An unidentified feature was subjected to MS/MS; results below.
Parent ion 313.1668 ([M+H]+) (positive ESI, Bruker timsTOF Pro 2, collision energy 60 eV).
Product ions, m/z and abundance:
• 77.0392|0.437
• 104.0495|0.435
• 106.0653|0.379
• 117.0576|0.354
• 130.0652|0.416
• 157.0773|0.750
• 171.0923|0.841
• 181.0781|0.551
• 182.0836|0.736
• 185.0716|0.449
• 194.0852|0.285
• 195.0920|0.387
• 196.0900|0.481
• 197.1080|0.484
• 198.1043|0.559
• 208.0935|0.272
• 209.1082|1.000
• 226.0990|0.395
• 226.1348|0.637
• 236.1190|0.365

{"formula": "C17H20N4O2", "smiles": "CC(=O)N1CCCC(c2nn(-c3ccccc3)cc2C(N)=O)C1"}
